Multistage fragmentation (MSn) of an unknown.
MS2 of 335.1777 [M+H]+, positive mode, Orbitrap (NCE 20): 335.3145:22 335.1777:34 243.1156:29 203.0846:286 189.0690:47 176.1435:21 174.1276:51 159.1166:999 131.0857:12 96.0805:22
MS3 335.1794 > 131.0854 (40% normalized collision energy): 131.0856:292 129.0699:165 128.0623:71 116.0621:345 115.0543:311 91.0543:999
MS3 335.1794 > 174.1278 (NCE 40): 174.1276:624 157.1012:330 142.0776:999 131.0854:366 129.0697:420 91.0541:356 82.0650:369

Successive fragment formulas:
C18H27N2O2S+ -(C8H16N2O2S)-> C10H11+
C18H27N2O2S+ -(C6H11NO2S)-> C12H16N+
FORMULA	C18H26N2O2S
SMILES	Cc1ccccc1C1CC(C)N(S(=O)(=O)CC(C)(C)CC#N)C1
